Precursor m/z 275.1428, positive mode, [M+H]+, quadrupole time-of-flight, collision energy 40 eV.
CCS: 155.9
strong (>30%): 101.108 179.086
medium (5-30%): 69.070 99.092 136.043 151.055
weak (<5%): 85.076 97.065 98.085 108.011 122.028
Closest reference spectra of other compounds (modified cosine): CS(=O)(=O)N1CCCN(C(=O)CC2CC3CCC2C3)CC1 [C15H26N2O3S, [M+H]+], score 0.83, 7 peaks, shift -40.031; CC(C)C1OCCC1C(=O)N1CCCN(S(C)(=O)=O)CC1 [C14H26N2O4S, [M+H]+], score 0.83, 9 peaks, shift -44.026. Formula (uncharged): C12H22N2O3S. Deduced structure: CS(=O)(=O)N1CCCN(C(=O)C2CCCC2)CC1.
